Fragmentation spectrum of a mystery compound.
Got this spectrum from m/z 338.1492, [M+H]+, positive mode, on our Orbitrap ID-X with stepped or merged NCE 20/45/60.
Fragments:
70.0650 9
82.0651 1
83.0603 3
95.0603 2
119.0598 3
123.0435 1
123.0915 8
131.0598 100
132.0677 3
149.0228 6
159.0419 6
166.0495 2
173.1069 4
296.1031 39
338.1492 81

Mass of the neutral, [M+H]+ basis: 338.1492 - 1.0073 = 337.1419 Da
My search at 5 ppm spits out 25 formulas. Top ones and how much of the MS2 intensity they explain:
C7H19F4N9S -0.3 ppm, 90%
C14H20ClN7O +0.4 ppm, 77%
C17H21F2N3S -1.5 ppm, 96%
C19H19N3O3 -2.1 ppm, 100%
C12H19N9OS -4.2 ppm, 96%
Evidence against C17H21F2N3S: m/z 123.0435 is matched only by C7H7O2+ from C19H19N3O3.
C19H19N3O3 is favoured by the fragmentation data (-2.1 ppm; RDBE 12).
Subformula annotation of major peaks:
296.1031 C16H14N3O3+, loss of propene (C3H6)
173.1069 C11H13N2+, loss of C8H7NO3
149.0228 C8H5O3+, loss of C11H15N3
131.0598 C8H7N2+, loss of C11H13NO3
The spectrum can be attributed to N-{[1-(PROPAN-2-YL)-1H-1,3-BENZODIAZOL-5-YL]METHYL}-2H-1,3-BENZODIOXOLE-5-CARBOXAMIDE, C19H19N3O3, CC(C)n1cnc2cc(CNC(=O)c3ccc4c(c3)OCO4)ccc21.
